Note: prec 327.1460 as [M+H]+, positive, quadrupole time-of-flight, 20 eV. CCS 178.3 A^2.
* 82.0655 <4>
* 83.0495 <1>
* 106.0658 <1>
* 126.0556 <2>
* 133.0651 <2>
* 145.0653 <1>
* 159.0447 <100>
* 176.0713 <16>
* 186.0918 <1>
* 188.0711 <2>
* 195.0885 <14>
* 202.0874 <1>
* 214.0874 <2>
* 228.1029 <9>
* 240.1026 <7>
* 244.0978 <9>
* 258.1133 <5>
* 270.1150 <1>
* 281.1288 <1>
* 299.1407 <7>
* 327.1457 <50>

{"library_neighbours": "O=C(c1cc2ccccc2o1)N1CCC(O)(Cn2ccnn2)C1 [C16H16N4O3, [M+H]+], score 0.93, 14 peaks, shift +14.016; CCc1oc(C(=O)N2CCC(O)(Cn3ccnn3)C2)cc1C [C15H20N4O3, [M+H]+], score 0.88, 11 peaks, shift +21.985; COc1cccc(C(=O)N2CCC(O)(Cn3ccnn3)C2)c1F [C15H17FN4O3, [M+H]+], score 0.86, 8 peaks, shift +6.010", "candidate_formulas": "C17H18N4O3 (+2.6 ppm), C16H23ClN2O3 (-3.1 ppm), C13H23FO8 (+3.2 ppm), C11H23ClN4O5 (+9.3 ppm); 45 CHNOPSFCl formulas within 10 ppm", "formula": "C17H18N4O3", "fragments": "244.0978 C14H14NO3+; 228.1029 C14H14NO2+; 195.0885 C8H11N4O2+; 176.0713 C10H10NO2+; 159.0447 C10H7O2+", "smiles": "Cc1ccc2oc(C(=O)N3CCC(O)(Cn4ccnn4)C3)cc2c1"}
